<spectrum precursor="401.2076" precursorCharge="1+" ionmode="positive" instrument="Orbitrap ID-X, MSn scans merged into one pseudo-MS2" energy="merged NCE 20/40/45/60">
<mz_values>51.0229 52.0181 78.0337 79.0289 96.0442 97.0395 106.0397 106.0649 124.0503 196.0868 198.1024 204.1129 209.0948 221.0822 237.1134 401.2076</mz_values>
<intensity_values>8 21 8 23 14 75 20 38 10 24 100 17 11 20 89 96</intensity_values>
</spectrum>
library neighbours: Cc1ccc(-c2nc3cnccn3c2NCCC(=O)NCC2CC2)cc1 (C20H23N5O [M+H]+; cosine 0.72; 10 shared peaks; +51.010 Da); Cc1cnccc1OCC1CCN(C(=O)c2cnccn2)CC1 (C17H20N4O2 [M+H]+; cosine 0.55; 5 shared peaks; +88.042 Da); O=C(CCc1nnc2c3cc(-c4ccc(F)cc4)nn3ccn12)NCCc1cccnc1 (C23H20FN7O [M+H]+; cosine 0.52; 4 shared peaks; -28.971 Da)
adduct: [M+H]+
candidate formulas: C23H32N2S2 (-0.9 ppm), C18H24F4N6 (+1.2 ppm), C23H24N6O (-2.1 ppm), C12H26F2N8O5 (+2.3 ppm), C17H28F4N2O4 (+4.5 ppm); 41 CHNOPSFCl formulas within 5 ppm
formula: C23H24N6O
groups: amide; benzene ring; pyridine; imidazole
smiles: N(C(=O)CCNc1c(-c2ccc(C)cc2)nc2cnccn12)C(C)c1ccccn1
